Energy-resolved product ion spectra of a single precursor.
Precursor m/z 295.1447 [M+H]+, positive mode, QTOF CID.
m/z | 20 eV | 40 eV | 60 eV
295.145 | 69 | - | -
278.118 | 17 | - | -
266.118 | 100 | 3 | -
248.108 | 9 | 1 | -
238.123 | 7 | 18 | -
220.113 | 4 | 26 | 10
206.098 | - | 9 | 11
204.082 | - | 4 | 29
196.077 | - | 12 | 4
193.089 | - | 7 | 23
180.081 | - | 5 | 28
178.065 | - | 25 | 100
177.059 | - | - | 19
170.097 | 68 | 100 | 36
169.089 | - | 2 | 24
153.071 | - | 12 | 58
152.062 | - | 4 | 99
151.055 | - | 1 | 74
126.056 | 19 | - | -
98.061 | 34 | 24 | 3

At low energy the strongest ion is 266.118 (C17H16NO2+), but at high energy 178.065 (C13H8N+) outgrows it.
Determine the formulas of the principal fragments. 278.118 C18H16NO2+; 266.118 C17H16NO2+; 238.123 C16H16NO+; 220.113 C16H14N+; 206.098 C15H12N+; 204.082 C15H10N+; 196.077 C13H10NO+; 193.089 C14H11N+
What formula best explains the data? C18H18N2O2
Enter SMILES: O=C1CCC(C(=O)Nc2ccccc2-c2ccccc2)CN1
